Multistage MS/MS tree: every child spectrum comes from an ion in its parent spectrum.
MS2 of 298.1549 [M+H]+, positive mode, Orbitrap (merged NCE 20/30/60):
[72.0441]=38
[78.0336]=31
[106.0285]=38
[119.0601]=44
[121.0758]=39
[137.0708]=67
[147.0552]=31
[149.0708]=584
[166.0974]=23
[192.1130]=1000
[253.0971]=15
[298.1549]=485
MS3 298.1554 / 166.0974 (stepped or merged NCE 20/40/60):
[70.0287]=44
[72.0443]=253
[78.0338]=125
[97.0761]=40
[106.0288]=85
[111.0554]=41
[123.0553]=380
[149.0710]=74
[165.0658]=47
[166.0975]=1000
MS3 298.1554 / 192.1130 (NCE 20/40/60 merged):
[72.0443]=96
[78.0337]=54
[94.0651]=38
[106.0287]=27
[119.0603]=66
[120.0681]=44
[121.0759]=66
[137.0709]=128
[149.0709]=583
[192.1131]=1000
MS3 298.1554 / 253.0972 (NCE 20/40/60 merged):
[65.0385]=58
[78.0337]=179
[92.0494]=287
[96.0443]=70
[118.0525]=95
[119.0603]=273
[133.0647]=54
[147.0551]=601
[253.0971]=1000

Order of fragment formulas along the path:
C17H20N3O2+, minus C9H8O gives C8H12N3O+
C17H20N3O2+, minus C7H6O gives C10H14N3O+
C17H20N3O2+, minus C2H7N gives C15H13N2O2+
formula	C17H19N3O2
smiles	CN(C)C(=O)c1ccc(N2CCOc3ccccc3C2)nc1
